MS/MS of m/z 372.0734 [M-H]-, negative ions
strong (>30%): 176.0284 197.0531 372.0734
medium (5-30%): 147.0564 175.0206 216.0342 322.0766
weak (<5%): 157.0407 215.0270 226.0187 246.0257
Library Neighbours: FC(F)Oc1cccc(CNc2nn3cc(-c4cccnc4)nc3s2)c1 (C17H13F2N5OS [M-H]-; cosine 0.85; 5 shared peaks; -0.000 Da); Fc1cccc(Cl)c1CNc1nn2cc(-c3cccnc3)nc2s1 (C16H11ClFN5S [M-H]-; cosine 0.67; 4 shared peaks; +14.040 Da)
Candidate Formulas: C17H13F2N5OS (-0.6 ppm), C11H16Cl2F3N7 (+2.8 ppm), C22H13ClFN3 (+6.6 ppm); 137 CHNOPSFCl formulas within 10 ppm
Formula: C17H13F2N5OS
Fragments: 322.0766 C16H12N5OS-; 216.0342 C9H6N5S-
Smiles: FC(F)Oc1ccccc1CNc1nn2cc(-c3cccnc3)nc2s1
Instrument: Bruker timsTOF Pro 2
Collision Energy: 20 eV
Ccs: 185.8
